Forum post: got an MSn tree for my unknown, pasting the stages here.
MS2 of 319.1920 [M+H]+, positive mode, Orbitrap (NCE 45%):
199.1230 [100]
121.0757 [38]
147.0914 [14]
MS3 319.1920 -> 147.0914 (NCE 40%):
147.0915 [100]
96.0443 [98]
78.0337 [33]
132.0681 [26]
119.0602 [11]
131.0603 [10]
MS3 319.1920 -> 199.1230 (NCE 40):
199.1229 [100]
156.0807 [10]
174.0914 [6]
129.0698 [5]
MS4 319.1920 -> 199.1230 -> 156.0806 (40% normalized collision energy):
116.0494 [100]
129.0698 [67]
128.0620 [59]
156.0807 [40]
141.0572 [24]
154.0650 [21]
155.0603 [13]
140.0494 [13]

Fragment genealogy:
C20H23N4+ -(C11H12N2)-> C9H11N2+
C20H23N4+ -(C7H8N2)-> C13H15N2+ -(C2H5N)-> C11H10N+
Formula	C20H22N4
Smiles	Cc1ccc2cc(C)c(N3CCN(c4ccccn4)CC3)nc2c1
